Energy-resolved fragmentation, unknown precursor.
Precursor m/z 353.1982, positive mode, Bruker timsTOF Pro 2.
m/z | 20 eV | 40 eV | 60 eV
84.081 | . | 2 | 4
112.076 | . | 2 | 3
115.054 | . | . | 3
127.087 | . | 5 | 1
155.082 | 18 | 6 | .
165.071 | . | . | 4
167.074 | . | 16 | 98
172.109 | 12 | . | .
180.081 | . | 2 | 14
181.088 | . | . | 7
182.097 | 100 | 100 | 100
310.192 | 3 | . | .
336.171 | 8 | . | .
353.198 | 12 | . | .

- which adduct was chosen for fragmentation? [M+H]+
- Write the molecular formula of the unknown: C20H24N4O2
- Name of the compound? N3-{1-[4-(pyridin-3-yl)phenyl]ethyl}piperidine-1,3-dicarboxamide
- Translate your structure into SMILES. CC(NC(=O)C1CCCN(C(N)=O)C1)c1ccc(-c2cccnc2)cc1
